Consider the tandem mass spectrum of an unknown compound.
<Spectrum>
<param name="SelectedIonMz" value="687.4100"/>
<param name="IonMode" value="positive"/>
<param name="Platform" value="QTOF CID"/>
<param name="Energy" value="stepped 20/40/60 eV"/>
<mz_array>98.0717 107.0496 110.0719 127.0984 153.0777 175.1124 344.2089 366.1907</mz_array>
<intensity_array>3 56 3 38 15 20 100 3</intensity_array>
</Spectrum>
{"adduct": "[2M+H]+", "neutral_mass": "343.2008", "precursor_ion": "C36H51N10O4+", "fragments": "344.2089 C18H26N5O2+, 175.1124 C12H15O+, 153.0777 C6H9N4O+, 127.0984 C5H11N4+, 110.0719 C5H8N3+, 107.0496 C7H7O+", "diagnostic_ions": "107.0496 = hydroxybenzyl", "formula": "C18H25N5O2", "rdbe": "9", "groups": "urea; benzene ring", "smiles": "CCn1cnnc1CNC(=O)NCc1ccc(OC2CCCC2)cc1"}
